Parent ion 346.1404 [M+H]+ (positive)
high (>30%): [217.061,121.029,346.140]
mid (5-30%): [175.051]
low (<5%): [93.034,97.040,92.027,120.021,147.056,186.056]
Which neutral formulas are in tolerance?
C17H19N3O5 (+1.9 ppm), C11H24ClN3O7 (+8.2 ppm), C10H24N3O8P (+8.8 ppm); 64 CHNOPSFCl formulas within 10 ppm
State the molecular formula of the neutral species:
C17H19N3O5
Inferred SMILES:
Cc1nc(COc2ccccc2C(=O)N2CCC(C(=O)O)CC2)no1
MS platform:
Bruker timsTOF Pro 2
CE:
stepped 20/40/60 eV
CCS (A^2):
179.0
